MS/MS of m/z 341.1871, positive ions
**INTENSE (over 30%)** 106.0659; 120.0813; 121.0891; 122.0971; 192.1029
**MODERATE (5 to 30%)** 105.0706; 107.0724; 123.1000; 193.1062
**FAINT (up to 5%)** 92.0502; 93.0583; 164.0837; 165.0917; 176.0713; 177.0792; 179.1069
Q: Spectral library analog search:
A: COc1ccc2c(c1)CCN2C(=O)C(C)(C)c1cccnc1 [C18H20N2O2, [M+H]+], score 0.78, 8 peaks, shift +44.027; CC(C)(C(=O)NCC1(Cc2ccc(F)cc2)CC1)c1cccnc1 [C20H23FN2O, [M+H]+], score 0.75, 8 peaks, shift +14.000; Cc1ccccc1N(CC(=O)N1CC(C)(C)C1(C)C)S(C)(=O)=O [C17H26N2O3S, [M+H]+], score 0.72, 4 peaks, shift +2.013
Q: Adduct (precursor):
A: [M+H]+
Q: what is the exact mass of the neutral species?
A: 340.1787
Q: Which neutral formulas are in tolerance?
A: C20H24N2O3 (+3.3 ppm), C15H30F2N2S2 (-5.9 ppm), C13H29FN4OS2 (+9.2 ppm), C17H26ClFN4 (-9.3 ppm); 41 CHNOPSFCl formulas within 10 ppm
Q: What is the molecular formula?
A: C20H24N2O3
Q: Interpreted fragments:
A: 192.1029 C11H14NO2+; 122.0971 C8H12N+; 121.0891 C8H11N+; 120.0813 C8H10N+; 106.0659 C7H8N+
Q: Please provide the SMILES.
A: COc1cc2c(cc1OC)CN(C(=O)C(C)(C)c1cccnc1)CC2
Q: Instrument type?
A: Bruker timsTOF Pro 2
Q: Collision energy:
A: 40 eV
Q: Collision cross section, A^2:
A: 175.9
